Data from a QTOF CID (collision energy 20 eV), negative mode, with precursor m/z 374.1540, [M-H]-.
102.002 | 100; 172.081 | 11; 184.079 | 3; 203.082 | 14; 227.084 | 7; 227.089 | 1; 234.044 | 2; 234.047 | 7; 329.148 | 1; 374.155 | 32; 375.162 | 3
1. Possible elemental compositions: C17H27F2N3S2 (-0.5 ppm), C14H32Cl2N3O2P (+1.0 ppm), C19H25N3O3S (-1.0 ppm), C12H19F6N7 (+1.8 ppm), C19H23ClFN5 (-3.5 ppm); 83 CHNOPSFCl formulas within 10 ppm
2. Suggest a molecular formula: C19H25N3O3S
3. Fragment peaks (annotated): 234.047 C11H10N2O2S-; 203.082 C11H11N2O2-; 184.079 C9H14NOS-; 172.081 C8H14NOS-; 102.002 C3H4NOS-
4. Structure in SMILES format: CCOc1ccccc1-c1noc(CSCC(=O)NC2CCCCC2)n1
